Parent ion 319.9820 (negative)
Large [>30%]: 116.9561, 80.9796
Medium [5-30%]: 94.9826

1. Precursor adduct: [M-H]-
2. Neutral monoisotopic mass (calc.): 320.9896
3. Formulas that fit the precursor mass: C11H12ClNO4S2 (-1.1 ppm), C12H11Cl2FNO2P (+1.3 ppm), C14H2F3NO5 (+2.4 ppm), C7H13FNO6PS2 (-4.1 ppm); 36 CHNOPSFCl formulas within 5 ppm
4. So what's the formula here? C11H12ClNO4S2
5. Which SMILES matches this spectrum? COC(CNS(=O)(=O)c1ccc(Cl)s1)c1ccco1
6. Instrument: Orbitrap ID-X
7. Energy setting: NCE 60
